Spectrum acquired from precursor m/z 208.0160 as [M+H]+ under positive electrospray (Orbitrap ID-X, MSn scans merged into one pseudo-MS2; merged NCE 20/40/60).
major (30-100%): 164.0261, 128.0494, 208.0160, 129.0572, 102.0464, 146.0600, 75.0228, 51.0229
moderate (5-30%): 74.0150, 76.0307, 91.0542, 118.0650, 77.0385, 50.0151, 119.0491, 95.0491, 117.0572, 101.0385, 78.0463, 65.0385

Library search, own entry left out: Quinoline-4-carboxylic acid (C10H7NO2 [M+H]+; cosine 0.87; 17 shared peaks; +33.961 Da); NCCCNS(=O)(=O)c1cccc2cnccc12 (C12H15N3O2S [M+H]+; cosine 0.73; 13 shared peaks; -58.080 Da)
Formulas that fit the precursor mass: C10H6ClNO2 (+0.1 ppm), C5H3F2N3O4 (-2.1 ppm), C6H4F3N3S (+4.4 ppm); 8 CHNOPSFCl formulas within 5 ppm
Predicted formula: C10H6ClNO2
PRECURSOR_FORMULA: C10H7ClNO2+
Main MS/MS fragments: 164.0261 C9H7ClN+; 129.0572 C9H7N+; 128.0494 C9H6N+
Candidate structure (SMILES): O=C(O)c1ccc2ncccc2c1Cl
